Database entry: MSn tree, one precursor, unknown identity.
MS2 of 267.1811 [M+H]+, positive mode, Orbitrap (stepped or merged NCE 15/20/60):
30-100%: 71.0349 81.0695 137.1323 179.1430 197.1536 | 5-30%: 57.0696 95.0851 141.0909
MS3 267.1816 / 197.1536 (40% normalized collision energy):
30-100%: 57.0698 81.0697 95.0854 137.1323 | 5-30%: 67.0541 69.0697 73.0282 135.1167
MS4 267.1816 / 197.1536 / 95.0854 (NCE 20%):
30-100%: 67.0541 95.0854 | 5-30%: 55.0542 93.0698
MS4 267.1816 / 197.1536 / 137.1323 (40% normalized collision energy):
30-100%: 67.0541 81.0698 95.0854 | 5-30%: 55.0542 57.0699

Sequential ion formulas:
C13H23N4O2+, minus CH2N4 gives C12H21O2+, minus C5H10O2 gives C7H11+
C13H23N4O2+, minus CH2N4 gives C12H21O2+, minus C2H4O2 gives C10H17+
FORMULA: C13H22N4O2
SMILES: CC(C)(C)C1CCC(CC(=O)O)(n2cnnn2)CC1
